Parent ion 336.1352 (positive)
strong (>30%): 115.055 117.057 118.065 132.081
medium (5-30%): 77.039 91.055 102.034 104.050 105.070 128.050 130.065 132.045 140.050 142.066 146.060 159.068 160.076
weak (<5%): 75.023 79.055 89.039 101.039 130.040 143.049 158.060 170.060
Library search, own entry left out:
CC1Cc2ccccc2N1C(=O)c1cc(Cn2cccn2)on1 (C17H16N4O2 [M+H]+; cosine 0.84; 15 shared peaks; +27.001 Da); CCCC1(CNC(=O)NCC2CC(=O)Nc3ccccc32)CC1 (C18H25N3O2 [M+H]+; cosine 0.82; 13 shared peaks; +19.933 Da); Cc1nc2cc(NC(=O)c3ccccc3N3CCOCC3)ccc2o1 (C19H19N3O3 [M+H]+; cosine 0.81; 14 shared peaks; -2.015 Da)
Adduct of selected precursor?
[M+H]+
Exact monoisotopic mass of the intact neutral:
335.1270
What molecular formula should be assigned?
C19H17N3O3
Formula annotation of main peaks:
132.081 C9H10N+, 118.065 C8H8N+, 115.055 C9H7+
Which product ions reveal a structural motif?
91.055 = benzyl/tropylium, 77.039 = phenyl
Resolved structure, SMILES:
N#Cc1ccccc1OCC(=O)NCC1CC(=O)Nc2ccccc21
Instrument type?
Bruker timsTOF Pro 2
Energy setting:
60 eV
CCS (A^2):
174.0
